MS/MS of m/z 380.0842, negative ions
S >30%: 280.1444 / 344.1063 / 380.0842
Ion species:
[M+Cl]-
What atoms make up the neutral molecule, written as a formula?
C17H19N3O3S
Interpreted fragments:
344.1063 C17H18N3O3S-; 280.1444 C17H18N3O-
Count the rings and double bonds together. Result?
10
Functional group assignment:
amide, aniline nitrogen, sulfonamide, benzene ring
Report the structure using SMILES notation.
CC(C(=O)Nc1ccc2c(c1)N(C)S(=O)(=O)N2C)c1ccccc1
MS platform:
Orbitrap ID-X
Which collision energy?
merged NCE 15/20/60
